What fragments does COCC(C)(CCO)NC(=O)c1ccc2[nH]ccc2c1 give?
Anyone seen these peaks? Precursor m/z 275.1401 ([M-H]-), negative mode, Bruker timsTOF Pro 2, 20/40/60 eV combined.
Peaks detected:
strong (>30%): 116.0506 [C8H6N-] 275.1402 [C15H19N2O3-]
medium (5-30%): 115.0426 [C8H5N-] 141.0464 [C9H5N2-] 159.0559 [C9H7N2O-] 199.0878 [C12H11N2O-]
weak (<5%): 114.0352 [C8H4N-] 243.1132 [C14H15N2O2-]
CCS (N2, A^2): 171.4
